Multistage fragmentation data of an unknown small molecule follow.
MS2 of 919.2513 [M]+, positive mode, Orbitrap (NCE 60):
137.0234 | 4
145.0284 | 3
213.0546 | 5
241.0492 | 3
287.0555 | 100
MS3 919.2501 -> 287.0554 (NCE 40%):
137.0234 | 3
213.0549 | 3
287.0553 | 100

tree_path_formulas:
C42H47O23+ -(C27H36O17)-> C15H11O6+
1. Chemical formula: C42H47O23+
2. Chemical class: Phenylpropanoids and polyketides > Flavonoids > Flavonoid glycosides
3. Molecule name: Cyanidin 3-xylosyl(feruloylglucosyl)galactoside
4. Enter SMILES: COc1cc(C=CC(=O)OCC2OC(OCC3OC(Oc4cc5c(O)cc(O)cc5[o+]c4-c4ccc(O)c(O)c4)C(OC4OCC(O)C(O)C4O)C(O)C3O)C(O)C(O)C2O)ccc1O
5. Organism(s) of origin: Daucus carota
